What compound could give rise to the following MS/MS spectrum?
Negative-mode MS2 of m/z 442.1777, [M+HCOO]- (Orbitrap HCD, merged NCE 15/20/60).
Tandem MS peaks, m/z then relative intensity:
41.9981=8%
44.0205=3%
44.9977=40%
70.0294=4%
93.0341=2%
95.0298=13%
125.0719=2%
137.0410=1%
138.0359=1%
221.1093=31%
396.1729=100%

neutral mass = 397.1802
fragments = 396.1729 C22H23FN3O3-; 221.1093 C12H14FN2O-; 95.0298 C6H4F-; 70.0294 C3H4NO-; 41.9981 CNO-
neutral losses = CH2O2 (formic acid from the adduct) to 396.1729
formula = C22H24FN3O3
smiles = O=C(NC1CCN(C(=O)C2NCCOc3ccccc32)CC1)c1ccc(F)cc1
